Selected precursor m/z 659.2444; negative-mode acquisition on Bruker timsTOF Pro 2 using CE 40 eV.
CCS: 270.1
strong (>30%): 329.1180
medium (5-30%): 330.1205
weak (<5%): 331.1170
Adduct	[2M-H]-
Formula	C15H18N6OS
Fragments	329.1180 C15H17N6OS-
